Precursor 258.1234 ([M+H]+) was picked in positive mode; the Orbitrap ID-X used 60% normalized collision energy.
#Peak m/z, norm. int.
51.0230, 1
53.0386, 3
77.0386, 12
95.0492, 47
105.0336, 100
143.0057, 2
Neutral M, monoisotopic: 257.1164
Identify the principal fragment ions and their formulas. 105.0336 C7H5O+, 77.0386 C6H5+
MolecularFormula: C14H15N3O2
What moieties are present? amide; benzene ring; pyrrolidine
Connectivity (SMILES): Cc1nnc(C2CCCN2C(=O)c2ccccc2)o1
